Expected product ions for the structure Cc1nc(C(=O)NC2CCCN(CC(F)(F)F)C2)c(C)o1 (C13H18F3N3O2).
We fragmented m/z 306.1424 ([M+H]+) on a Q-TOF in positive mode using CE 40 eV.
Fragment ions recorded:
110.0221=12 [C3H3F3N+]
112.0379=9 [C3H5F3N+]
123.0563=2
124.0399=17 [C6H6NO2+]
138.0535=19 [C5H7F3N+]
166.0848=100 [C7H11F3N+]
